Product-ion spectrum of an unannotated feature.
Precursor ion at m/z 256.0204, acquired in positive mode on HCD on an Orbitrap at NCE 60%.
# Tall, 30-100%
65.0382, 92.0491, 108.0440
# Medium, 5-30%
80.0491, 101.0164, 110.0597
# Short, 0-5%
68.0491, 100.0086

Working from [M+H]+: M = 256.0204 - 1.0073 = 255.0131 Da.
17 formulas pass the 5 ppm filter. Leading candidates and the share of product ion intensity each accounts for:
C7H11FNO4PS +0.3 ppm, 100%
C9H9N3O2S2 -1.9 ppm, 100%
C6H7F2N3O4S +2.3 ppm, 100%
Fragment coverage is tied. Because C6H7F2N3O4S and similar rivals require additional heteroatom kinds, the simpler C9H9N3O2S2 is chosen (-1.9 ppm; RDBE 7).
Fragment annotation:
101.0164 C3H5N2S+, loss of C6H5NO2S
92.0491 C6H6N+, loss of C3H4N2O2S2
Proposed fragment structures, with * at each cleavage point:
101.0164 *Nc1nccs1
92.0491 *c1ccc(N)cc1
These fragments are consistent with sulfathiazole, C9H9N3O2S2 (S(=O)(=O)(Nc1nccs1)c1ccc(N)cc1).
